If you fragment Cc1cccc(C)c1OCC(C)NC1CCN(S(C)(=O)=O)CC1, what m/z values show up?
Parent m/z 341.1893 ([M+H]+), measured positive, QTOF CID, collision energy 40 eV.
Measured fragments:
Dominant, above 30% of base peak at m/z 84.0810 [C5H10N+],162.0591 [C6H12NO2S+].
Intermediate, 5-30% at m/z 82.0656 [C5H8N+],83.0728 [C5H9N+],98.0976 [C6H12N+],105.0704 [C8H9+],108.0122 [C2H6NO2S+],121.0654 [C8H9O+],219.1158 [C9H19N2O2S+].
Minor, below 5% at m/z 99.0926 [C5H11N2+],134.0279 [C4H8NO2S+],135.0812 [C9H11O+].
Collision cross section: 179.8
